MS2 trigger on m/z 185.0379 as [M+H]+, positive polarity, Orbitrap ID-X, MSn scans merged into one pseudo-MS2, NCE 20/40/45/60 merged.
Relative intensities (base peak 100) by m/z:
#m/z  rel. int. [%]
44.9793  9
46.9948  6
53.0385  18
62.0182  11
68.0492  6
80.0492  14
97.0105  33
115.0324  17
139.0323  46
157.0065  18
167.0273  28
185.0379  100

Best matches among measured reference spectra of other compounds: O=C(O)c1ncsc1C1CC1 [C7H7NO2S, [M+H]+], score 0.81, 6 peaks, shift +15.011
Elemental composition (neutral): C7H8N2O2S
Can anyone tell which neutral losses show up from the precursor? H2O (water) to 167.0273, C2H4 (ethylene) to 157.0065, CH2O2 (formic acid (or H2O + CO)) to 139.0323
Annotated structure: n1c(N)sc(C(=O)O)c1C1CC1
